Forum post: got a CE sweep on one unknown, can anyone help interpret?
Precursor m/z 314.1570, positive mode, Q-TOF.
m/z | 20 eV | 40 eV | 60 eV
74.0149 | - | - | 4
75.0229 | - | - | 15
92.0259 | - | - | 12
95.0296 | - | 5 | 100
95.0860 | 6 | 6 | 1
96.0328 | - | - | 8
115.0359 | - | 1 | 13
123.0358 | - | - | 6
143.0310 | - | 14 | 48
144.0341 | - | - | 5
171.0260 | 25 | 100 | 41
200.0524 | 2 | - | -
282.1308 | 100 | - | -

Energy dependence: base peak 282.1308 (C15H18F2NO2+) at low CE -> 95.0296 (C6H4F+) at high CE.
Adduct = [M+H]+
Fragments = 282.1308 C15H18F2NO2+; 171.0260 C8H5F2O2+; 143.0310 C7H5F2O+; 115.0359 C6H5F2+; 95.0296 C6H4F+; 92.0259 C6H4O+; 75.0229 C6H3+
Formula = C16H21F2NO3
Name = 1-[3-(difluoromethoxy)benzoyl]-4-methoxy-4-methylazepane
Smiles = O(C)C1(C)CCCN(C(=O)c2cccc(OC(F)F)c2)CC1
